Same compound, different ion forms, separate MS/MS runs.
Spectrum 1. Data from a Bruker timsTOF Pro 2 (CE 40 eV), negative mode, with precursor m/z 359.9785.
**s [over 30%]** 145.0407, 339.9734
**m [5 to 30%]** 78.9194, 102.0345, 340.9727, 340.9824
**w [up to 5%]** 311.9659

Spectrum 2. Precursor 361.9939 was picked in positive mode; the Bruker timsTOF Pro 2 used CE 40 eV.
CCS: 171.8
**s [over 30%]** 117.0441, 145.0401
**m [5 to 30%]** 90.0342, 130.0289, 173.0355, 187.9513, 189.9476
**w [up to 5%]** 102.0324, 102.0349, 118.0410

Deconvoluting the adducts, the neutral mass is 360.9858 from 359.9785 as [M-H]-; 360.9866 from 361.9939 as [M+H]+.
Give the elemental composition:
C15H9BrFN3O2
Peak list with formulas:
from the [M-H]- precursor, 340.9824 C15H8BrN3O2-; 339.9734 C15H7BrN3O2-; 145.0407 C8H5N2O-; 78.9194 Br-
Identify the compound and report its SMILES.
O=C(Nc1ccc(Br)cc1F)c1n[nH]c(=O)c2ccccc12
